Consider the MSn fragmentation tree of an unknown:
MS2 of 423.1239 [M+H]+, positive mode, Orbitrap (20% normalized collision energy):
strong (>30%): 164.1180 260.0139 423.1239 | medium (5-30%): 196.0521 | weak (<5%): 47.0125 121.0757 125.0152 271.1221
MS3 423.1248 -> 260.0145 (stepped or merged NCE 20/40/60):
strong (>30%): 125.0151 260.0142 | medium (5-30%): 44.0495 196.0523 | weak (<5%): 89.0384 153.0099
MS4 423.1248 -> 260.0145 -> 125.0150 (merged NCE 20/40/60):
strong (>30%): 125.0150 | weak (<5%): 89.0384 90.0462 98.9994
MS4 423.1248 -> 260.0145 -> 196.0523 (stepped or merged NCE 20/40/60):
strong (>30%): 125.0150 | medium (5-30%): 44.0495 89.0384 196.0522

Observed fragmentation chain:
C19H24ClN4O3S+ -(C9H13N3)-> C10H11ClNO3S+ -(C3H5NO3S)-> C7H6Cl+
C19H24ClN4O3S+ -(C9H13N3)-> C10H11ClNO3S+ -(O2S)-> C10H11ClNO+
1. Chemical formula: C19H23ClN4O3S
2. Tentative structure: O=C(Cc1ccccc1Cl)NCCS(=O)(=O)N1CCN(c2ccccn2)CC1
